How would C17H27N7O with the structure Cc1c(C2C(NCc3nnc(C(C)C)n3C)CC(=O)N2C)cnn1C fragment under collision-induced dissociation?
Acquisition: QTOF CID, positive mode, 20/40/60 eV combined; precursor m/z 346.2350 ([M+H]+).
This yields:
84.080 | 4
109.076 | 23
110.071 | 12
111.079 | 22
124.087 | 6
125.071 | 7
126.103 | 100
133.077 | 8
135.092 | 8
138.103 | 32
148.088 | 5
155.129 | 23
162.103 | 9
164.119 | 8
190.098 | 11
192.114 | 25
219.124 | 18
250.167 | 80
315.194 | 37
346.236 | 49
